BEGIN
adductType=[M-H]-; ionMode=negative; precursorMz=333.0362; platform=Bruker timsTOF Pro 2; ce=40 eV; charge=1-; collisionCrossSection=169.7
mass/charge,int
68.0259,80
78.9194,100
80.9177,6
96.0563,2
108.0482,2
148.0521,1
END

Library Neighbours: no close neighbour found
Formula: C14H15BrN4O
Rdbe: 9
Groups: amide, benzene ring, aryl bromide
Smiles: c1(C2(NC(=O)C(C)n3cncn3)CC2)ccc(Br)cc1
